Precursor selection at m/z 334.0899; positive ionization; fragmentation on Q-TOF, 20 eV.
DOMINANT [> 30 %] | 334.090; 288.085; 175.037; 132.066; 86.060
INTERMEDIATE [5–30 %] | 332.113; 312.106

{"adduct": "[M+H]+", "neutral_mass": "333.0824", "formula": "C14H14F3NO5", "neutral_losses": "CH2O2 (formic acid (or H2O + CO)) to 288.085", "rdbe": "7", "smiles": "O=C(O)C1CN(C(=O)Cc2ccc(OC(F)(F)F)cc2)CCO1"}
